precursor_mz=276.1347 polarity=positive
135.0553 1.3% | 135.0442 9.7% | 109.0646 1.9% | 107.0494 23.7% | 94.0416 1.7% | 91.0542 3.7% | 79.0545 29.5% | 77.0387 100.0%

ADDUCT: [M+H]+
FORMULA: C14H17N3O3
DIAGNOSTIC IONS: 77.0387 = phenyl
SMILES: Cc1nc(C(C)(C)NC(=O)c2ccc(C)c(O)c2)no1
INSTRUMENT: Bruker timsTOF Pro 2
COLLISION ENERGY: 60 eV
CCS: 164.0
